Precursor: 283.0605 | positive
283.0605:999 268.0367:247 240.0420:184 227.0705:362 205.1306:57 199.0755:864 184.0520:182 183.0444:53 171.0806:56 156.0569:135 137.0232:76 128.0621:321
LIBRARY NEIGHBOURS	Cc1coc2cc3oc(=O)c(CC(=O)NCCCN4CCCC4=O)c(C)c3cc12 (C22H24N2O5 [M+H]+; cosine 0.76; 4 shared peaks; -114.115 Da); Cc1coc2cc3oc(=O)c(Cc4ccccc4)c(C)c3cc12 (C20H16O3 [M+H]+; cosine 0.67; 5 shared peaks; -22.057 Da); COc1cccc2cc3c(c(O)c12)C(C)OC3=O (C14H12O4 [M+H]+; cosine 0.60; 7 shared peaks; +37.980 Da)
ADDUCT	[M+H-2H2O]+
CANDIDATE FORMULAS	C13H14F3N2O2P (-0.5 ppm), C16H14O7 (+1.3 ppm), C9H20ClFN4OS2 (-2.4 ppm), C10H21ClFN2O2PS (+3.0 ppm), C11H15ClN4O5 (+3.9 ppm); 37 CHNOPSFCl formulas within 5 ppm
FORMULA	C16H14O7
CLASS	Benzophenones
NP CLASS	Polyketides; Aromatic polyketides
GROUPS	ester; ketone; phenol; methoxy; benzene ring
NAME	methyl 2-(2,6-dihydroxy-4-methylbenzoyl)-3,5-dihydroxybenzoate
SMILES	COC(=O)c1cc(O)cc(O)c1C(=O)c1c(O)cc(C)cc1O
REPORTED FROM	Aspergillus wentii
INSTRUMENT	Orbitrap ID-X, MSn scans merged into one pseudo-MS2
COLLISION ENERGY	stepped or merged NCE 20/40/45/60
